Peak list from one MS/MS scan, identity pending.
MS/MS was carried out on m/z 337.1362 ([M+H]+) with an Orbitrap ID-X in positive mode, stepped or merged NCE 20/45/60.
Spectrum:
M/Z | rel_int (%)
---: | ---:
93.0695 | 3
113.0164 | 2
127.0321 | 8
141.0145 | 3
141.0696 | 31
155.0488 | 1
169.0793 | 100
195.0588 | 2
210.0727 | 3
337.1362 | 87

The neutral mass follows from [M+H]+ as 337.1362 - 1.0073 = 336.1289 Da.
Mass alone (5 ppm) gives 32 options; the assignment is C20H20N2OS, error -2.1 ppm, RDBE 12.
Main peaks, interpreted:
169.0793 C8H13N2S+, loss of C12H8O
141.0696 C11H9+, loss of C9H12N2OS
127.0321 C5H7N2S+, loss of C15H14O
Bond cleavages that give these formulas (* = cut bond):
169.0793 *Nc1nc2c(s1)CC(C)CC2
141.0696 *Cc1cccc2ccccc12
Correct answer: CC1CCc2nc(NC(=O)Cc3cccc4ccccc34)sc2C1 with formula C20H20N2OS
